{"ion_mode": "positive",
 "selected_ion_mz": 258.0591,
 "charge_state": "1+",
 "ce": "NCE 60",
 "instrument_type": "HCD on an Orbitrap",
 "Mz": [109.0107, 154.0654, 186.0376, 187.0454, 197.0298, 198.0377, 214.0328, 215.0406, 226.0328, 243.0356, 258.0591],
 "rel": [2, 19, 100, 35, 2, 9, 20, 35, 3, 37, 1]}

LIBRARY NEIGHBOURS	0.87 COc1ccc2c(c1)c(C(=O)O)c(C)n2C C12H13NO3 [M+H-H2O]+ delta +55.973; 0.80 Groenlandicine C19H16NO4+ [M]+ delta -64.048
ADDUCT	[M+H]+
FORMULA	C14H11NO2S
NEUTRAL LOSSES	CH3 (a methyl radical) to 243.0356
CLASS	Benzenoids > Phenols > Methoxyphenols
SMILES	COc1cc(-c2nc3ccccc3s2)ccc1O
